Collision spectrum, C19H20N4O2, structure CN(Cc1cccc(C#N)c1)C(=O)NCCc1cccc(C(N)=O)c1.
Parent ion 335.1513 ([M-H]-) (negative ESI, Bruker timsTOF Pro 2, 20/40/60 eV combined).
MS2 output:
(102.035 22)[C7H4N-] (134.061 13)[C8H8NO-] (145.075 11)[C9H9N2-] (146.061 3)[C9H8NO-] (189.067 100)[C10H9N2O2-] (335.151 6)[C19H19N4O2-]
